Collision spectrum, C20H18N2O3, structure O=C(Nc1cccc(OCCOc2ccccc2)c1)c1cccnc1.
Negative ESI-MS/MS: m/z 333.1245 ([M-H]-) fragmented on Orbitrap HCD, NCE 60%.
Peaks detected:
above 30% of base peak: [134.0246 [C7H4NO2-], 211.0516 [C12H7N2O2-]]
5-30%: [93.0343 [C6H5O-], 168.0454]
below 5%: [41.9981 [CNO-], 157.0534, 169.0535, 183.0565 [C11H7N2O-]]
